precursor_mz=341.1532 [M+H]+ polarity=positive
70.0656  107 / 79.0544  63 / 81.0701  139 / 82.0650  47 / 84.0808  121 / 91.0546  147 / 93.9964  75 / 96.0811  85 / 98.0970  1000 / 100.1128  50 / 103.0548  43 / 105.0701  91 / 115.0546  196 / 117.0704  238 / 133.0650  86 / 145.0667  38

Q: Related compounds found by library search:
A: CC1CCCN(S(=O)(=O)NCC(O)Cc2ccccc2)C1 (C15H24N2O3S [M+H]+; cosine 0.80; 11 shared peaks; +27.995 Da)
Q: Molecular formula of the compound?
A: C16H24N2O4S
Q: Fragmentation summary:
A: 117.0704 C9H9+; 115.0546 C9H7+; 98.0970 C6H12N+
Q: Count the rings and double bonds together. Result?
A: 6
Q: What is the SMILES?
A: CC1CCCCN1S(=O)(=O)NCC(Cc1ccccc1)C(=O)O
Q: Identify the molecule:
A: 2-benzyl-3-{[(2-methylpiperidin-1-yl)sulfonyl]amino}propanoic acid
Q: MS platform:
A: Bruker timsTOF Pro 2
Q: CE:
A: 60 eV
Q: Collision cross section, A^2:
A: 169.4
